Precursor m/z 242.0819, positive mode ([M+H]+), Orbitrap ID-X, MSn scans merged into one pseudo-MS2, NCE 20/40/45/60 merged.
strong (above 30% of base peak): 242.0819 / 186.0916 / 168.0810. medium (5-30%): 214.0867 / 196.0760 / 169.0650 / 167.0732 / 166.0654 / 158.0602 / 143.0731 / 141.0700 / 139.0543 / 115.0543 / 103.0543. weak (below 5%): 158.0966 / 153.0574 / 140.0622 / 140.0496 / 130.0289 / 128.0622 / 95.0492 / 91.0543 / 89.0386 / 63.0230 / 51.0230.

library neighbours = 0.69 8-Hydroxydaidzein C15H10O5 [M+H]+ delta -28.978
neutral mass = 241.0739
candidate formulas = C7H17ClN3O2P (-0.3 ppm), C9H14F3NOS (-0.8 ppm), C8H17Cl2N3O (-1.0 ppm), C14H11NO3 (+3.0 ppm); 8 CHNOPSFCl formulas within 5 ppm
formula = C14H11NO3
precursor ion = C14H12NO3+
fragments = 214.0867 C13H12NO2+; 196.0760 C13H10NO+; 186.0916 C12H12NO+; 168.0810 C12H10N+; 167.0732 C12H9N+; 158.0602 C10H8NO+; 141.0700 C11H9+; 115.0543 C9H7+
neutral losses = CO (carbon monoxide) to 214.0867
rdbe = 10
smiles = CC1(C)C(=O)NC2=C1C(=O)C(=O)c1ccccc12
